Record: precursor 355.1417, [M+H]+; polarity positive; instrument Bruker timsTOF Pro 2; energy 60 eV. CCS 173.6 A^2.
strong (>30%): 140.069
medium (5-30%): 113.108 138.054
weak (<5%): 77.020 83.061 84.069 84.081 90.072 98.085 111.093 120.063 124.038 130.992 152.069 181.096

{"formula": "C13H21F3N4O2S", "name": "1-{[1-(propan-2-yl)-1H-imidazol-4-yl]sulfonyl}-4-(1,1,1-trifluoropropan-2-yl)piperazine", "smiles": "CC(C)n1cnc(S(=O)(=O)N2CCN(C(C)C(F)(F)F)CC2)c1"}
